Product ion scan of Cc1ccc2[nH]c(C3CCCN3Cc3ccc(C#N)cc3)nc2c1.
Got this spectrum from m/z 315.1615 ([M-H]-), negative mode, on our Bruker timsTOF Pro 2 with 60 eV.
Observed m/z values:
130.0512 4
144.0690 95
145.0758 100
157.0744 14
CCS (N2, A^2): 201.8
